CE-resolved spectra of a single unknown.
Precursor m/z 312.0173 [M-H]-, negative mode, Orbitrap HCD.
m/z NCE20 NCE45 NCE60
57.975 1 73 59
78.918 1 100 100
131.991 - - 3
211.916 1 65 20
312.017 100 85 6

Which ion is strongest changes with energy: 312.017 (C12H15BrN3S-) at the low end, 78.918 (Br-) at the high end.
FRAGMENTS	78.918 Br-, 57.975 CNS-
FORMULA	C12H16BrN3S
SMILES	c1cc(NC(=S)N2CCN(C)CC2)ccc1Br
NAME	N-(4-bromophenyl)-4-methylpiperazine-1-carbothioamide
